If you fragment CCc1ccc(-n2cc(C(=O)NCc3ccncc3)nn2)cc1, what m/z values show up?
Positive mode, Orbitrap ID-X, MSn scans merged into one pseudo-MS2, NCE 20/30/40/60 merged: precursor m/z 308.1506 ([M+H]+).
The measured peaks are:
53.039 10
80.049 33 C5H6N+
93.057 59 C6H7N+
107.060 37 C6H7N2+
109.076 9 C6H9N2+
129.057 18
135.055 22 C7H7N2O+
172.076 49
174.091 9
237.139 19
280.145 18
308.151 100 C17H18N5O+
